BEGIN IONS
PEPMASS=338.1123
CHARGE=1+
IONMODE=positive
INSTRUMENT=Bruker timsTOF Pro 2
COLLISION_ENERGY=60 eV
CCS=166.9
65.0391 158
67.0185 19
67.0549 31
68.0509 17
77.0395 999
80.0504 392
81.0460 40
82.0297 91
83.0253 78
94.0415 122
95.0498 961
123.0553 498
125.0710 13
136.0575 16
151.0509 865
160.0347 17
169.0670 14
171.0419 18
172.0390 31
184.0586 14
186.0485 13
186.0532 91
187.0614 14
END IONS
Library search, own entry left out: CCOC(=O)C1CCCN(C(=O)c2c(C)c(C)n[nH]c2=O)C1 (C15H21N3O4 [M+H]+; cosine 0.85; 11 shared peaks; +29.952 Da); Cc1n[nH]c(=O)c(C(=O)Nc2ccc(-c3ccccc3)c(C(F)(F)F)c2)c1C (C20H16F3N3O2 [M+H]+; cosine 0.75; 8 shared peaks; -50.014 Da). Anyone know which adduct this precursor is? [M+H]+. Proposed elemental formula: C16H14F3N3O2. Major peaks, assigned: 186.0532 C9H7F3N+, 151.0509 C7H7N2O2+, 123.0553 C6H7N2O+. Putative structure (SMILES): Cc1n[nH]c(=O)c(C(=O)N2CCCc3c2cc(F)c(F)c3F)c1C.
